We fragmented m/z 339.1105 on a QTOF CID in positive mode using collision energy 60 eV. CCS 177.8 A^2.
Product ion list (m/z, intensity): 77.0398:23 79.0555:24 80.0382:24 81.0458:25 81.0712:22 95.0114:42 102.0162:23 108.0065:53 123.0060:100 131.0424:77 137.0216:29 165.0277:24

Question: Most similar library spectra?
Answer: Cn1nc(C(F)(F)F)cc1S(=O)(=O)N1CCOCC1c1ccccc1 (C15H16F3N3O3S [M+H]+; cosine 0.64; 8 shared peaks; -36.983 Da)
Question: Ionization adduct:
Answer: [M+H]+
Question: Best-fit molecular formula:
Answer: C12H17F3N4O2S
Question: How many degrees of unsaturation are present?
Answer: 5
Question: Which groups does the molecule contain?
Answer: primary amine; sulfonamide; pyrrolidine; pyrazole; trifluoromethyl
Question: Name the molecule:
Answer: 6-{[1-methyl-3-(trifluoromethyl)-1H-pyrazol-5-yl]sulfonyl}-6-azaspiro[3.4]octan-8-amine
Question: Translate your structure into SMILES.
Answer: Cn1nc(C(F)(F)F)cc1S(=O)(=O)N1CC(N)C2(CCC2)C1
